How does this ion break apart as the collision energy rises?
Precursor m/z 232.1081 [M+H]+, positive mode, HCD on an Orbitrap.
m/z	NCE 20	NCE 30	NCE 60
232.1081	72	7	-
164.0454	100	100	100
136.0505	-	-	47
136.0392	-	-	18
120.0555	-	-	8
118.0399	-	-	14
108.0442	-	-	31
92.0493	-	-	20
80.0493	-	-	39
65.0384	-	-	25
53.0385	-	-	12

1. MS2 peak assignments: 164.0454 C7H6N3O2+; 136.0505 C6H6N3O+; 118.0399 C6H4N3+; 53.0385 C4H5+
2. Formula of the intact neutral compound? C12H13N3O2
3. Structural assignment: n1cc(C(=O)O)cc2cnn(C3CCCC3)c12
